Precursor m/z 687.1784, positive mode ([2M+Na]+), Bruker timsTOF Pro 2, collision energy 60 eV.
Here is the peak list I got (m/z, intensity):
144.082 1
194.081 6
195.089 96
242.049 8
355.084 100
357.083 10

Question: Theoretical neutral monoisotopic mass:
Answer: 332.0943
Question: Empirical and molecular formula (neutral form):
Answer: C15H16N4O3S
Question: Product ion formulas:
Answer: 195.089 C11H12N2Na+
Question: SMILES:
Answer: Cc1nc(CS(=O)(=O)c2nccn2-c2ccc(C)c(C)c2)no1
